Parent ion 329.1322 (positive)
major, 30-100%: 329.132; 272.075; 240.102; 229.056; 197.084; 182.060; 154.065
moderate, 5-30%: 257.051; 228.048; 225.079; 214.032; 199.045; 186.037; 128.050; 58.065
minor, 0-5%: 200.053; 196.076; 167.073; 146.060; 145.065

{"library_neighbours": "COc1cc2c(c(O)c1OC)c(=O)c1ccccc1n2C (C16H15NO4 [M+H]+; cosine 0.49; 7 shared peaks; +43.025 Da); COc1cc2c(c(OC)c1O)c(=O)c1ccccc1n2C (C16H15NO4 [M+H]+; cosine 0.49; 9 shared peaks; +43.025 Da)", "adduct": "[M+H]+", "candidate_formulas": "C18H20N2O2S (+1.1 ppm), C10H16N8O5 (+1.7 ppm), C15H18F2N2O4 (+4.4 ppm); 29 CHNOPSFCl formulas within 5 ppm", "formula": "C18H20N2O2S", "groups": "methoxy, primary amine, thioether, benzene ring, pyridine", "smiles": "COc1ccc2nc3ccc(OC)cc3c(SCCCN)c2c1", "instrument": "Orbitrap ID-X, MSn scans merged into one pseudo-MS2", "collision_energy": "NCE 15/20/40/60 merged"}
